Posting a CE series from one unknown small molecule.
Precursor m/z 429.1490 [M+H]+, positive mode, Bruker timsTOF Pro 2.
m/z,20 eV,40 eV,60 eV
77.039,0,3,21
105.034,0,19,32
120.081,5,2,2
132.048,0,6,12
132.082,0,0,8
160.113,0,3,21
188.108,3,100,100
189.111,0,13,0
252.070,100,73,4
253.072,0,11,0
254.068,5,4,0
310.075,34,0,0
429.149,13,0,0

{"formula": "C22H24N2O5S", "name": "2-(2,3-dihydro-1H-indol-1-yl)-2-oxoethyl 4-(piperidine-1-sulfonyl)benzoate", "smiles": "O=C(OCC(=O)N1CCc2ccccc21)c1ccc(S(=O)(=O)N2CCCCC2)cc1"}
